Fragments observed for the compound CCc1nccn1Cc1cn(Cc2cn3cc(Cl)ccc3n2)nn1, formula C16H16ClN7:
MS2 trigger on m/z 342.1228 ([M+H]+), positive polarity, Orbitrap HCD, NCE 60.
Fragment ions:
165.021=1000; 139.006=623; 97.076=353; 155.060=161; 130.005=159; 166.029=90; 191.037=89; 82.052=52
